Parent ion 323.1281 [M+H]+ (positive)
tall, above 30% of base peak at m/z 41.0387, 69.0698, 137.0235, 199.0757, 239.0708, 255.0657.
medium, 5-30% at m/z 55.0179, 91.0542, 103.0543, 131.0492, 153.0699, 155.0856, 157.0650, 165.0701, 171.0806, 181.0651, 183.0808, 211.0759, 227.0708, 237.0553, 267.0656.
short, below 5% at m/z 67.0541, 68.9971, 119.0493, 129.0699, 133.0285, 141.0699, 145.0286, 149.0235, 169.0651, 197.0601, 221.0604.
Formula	C20H18O4
Fragments	267.0656 C16H11O4+, 255.0657 C15H11O4+, 239.0708 C15H11O3+, 227.0708 C14H11O3+, 211.0759 C14H11O2+, 91.0542 C7H7+, 69.0698 C5H9+, 41.0387 C3H5+
Rdbe	12
Class	Phenylpropanoids and polyketides > Isoflavonoids > Isoflav-2-enes
Name	Neobavaisoflavone
Smiles	c1cc(O)c(CC=C(C)C)cc1-c1coc2cc(O)ccc2c1=O
Main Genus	Cullen
Instrument	Orbitrap ID-X
Collision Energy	60% (normalized)
